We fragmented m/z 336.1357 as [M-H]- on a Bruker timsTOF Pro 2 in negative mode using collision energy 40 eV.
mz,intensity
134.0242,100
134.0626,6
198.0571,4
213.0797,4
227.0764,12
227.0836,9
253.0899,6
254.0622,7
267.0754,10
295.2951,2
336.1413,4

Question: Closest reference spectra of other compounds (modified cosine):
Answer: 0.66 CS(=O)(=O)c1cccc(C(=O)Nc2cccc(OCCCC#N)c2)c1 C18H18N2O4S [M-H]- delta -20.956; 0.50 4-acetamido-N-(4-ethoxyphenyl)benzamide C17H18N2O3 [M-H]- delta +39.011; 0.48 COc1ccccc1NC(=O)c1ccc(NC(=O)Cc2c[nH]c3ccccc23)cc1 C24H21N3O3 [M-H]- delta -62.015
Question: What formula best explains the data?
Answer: C19H19N3O3
Question: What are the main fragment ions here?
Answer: 227.0836 C13H11N2O2-, 134.0626 C8H8NO-, 134.0242 C7H4NO2-
Question: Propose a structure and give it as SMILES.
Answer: CC(=O)Nc1ccc(C(=O)Nc2cccc(OCCCC#N)c2)cc1
